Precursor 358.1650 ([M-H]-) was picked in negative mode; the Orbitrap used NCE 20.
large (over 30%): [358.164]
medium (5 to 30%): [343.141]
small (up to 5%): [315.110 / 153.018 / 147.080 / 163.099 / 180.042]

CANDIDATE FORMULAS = C13H28ClF2N5S (+0.2 ppm), C10H27Cl2N9O (+2.0 ppm), C20H25NO5 (-2.8 ppm), C12H27ClFN5O4 (-3.6 ppm), C11H27F2N7S2 (-4.1 ppm); 27 CHNOPSFCl formulas within 5 ppm
FORMULA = C20H25NO5
PRECURSOR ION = C20H24NO5-
NEUTRAL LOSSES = CH3 (a methyl radical) to 343.141
SMILES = c1(O)cc(C(C)C)c(NC(=O)c2cc(OC)c(OC)c(OC)c2)cc1C
NAME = N-(4-Hydroxy-2-isopropyl-5-methylphenyl)-3,4,5-trimethoxybenzamide
